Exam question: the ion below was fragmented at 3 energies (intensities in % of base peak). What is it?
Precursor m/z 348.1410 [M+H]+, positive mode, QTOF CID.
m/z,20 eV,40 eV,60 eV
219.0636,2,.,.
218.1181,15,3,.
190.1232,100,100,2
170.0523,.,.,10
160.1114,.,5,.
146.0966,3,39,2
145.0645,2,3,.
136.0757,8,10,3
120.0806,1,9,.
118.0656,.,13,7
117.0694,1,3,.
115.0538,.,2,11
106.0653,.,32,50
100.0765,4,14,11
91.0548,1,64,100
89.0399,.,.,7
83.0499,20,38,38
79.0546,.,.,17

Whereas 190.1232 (C12H16NO+) is the most intense fragment under gentle conditions, 91.0548 (C7H7+) prevails under harsh ones.
formula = C19H19F2NO3
smiles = O=C(NC1CCOCC1)C(Oc1ccc(F)c(F)c1)c1ccccc1
